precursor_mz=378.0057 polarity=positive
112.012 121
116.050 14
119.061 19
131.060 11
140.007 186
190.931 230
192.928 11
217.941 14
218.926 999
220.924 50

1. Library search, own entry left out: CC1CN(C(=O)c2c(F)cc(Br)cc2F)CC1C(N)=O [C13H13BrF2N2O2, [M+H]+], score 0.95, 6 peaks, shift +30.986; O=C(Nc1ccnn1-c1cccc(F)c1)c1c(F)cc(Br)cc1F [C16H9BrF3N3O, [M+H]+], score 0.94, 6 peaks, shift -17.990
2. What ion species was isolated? [M+H]+
3. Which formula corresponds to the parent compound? C16H10BrF2N3O
4. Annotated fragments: 218.926 C7H2BrF2O+; 190.931 C6H2BrF2+; 112.012 C6H2F2+
5. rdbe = 12
6. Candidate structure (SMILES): O=C(Nc1ccnn1-c1ccccc1)c1c(F)cc(Br)cc1F
7. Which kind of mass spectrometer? Bruker timsTOF Pro 2
8. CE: 60 eV
9. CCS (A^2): 175.3
